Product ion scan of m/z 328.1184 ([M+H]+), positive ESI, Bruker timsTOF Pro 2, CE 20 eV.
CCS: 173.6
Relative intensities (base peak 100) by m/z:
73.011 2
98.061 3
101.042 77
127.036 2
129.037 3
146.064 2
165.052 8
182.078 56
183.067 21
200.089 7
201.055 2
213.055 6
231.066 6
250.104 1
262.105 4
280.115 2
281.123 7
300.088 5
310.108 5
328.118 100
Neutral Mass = 327.1105
Precursor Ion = C16H20F2NO2S+
Formula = C16H19F2NO2S
Smiles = CSC1(C(=O)NC2CCOC2c2ccc(F)c(F)c2)CCC1
